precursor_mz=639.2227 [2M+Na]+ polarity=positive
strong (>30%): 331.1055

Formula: C18H16N2O3
Instrument: Bruker timsTOF Pro 2
Collision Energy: 40 eV
Ccs: 250.1
